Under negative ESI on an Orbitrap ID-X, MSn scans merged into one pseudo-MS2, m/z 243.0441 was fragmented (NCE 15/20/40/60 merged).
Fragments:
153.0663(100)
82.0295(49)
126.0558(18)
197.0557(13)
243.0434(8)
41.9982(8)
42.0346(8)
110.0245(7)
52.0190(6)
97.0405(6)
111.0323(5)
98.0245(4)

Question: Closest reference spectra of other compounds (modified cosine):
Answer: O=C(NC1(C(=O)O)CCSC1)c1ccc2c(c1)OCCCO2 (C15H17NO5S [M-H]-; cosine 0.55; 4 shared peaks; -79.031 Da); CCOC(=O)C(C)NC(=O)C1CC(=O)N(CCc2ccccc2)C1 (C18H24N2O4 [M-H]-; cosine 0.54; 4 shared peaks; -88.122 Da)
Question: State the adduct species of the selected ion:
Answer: [M-H]-
Question: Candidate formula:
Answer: C9H12N2O4S
Question: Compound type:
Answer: Amino acids, peptides, and analogues
Question: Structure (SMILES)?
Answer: O=C1CCC(C(=O)N2CSCC2C(=O)O)N1
Question: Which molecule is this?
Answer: Pidotimod
